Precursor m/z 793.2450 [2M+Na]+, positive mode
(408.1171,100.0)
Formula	C17H21F2N3O3S
Precursor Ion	C34H42F4N6NaO6S2+
Rdbe	8
Instrument	Bruker timsTOF Pro 2
Collision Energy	60 eV
Ccs	261.6
